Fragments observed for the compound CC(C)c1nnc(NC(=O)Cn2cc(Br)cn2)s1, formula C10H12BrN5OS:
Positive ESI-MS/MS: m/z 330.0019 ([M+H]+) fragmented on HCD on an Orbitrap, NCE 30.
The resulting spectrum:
BIG PEAKS [30-100%]: 144.0590 | MID-SIZE PEAKS [5-30%]: 97.0760 / 156.0590 / 158.9552 / 184.0541 / 186.9503 | SMALL PEAKS [0-5%]: 330.0020
